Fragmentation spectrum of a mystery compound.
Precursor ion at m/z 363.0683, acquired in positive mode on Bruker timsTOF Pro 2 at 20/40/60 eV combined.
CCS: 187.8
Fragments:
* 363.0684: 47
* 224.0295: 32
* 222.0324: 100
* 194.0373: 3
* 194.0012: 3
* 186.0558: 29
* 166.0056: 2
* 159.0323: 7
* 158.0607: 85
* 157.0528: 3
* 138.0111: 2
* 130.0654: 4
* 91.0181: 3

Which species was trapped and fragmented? [M+H]+. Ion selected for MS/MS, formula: C16H16ClN4O2S+. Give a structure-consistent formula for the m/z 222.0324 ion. C11H9ClNO2+. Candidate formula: C16H15ClN4O2S. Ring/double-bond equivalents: 11. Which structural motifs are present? amide; lactam; benzene ring; aryl chloride. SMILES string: O=C(Nc1nnc(C2CC2)s1)c1ccc(Cl)c(N2CCCC2=O)c1.
